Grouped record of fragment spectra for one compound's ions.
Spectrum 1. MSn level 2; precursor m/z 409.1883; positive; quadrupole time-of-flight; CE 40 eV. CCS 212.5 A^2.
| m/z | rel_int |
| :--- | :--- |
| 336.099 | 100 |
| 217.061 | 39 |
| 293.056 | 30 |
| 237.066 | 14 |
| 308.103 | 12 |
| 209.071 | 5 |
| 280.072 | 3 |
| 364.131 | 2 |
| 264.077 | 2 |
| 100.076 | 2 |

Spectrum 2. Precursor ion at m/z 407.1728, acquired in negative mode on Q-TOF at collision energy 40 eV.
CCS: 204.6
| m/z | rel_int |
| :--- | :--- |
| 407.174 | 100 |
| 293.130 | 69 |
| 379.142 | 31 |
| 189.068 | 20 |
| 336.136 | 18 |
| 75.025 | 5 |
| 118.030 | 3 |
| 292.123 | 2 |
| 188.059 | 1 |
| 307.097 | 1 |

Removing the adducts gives 408.1810 from 409.1883 as [M+H]+, 408.1801 from 407.1728 as [M-H]-.
Question: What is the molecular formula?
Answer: C22H24N4O4
Question: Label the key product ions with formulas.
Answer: from the [M+H]+ precursor, 336.099 C18H14N3O4+, 308.103 C17H14N3O3+, 293.056 C16H9N2O4+, 280.072 C15H10N3O3+, 217.061 C11H9N2O3+
Question: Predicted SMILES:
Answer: CCN(CC)C(=O)c1cccc(NC(=O)c2ccc3c(=O)n(CC)c(=O)[nH]c3c2)c1
Question: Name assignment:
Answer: N-[3-(diethylcarbamoyl)phenyl]-3-ethyl-2,4-dioxo-1,2,3,4-tetrahydroquinazoline-7-carboxamide
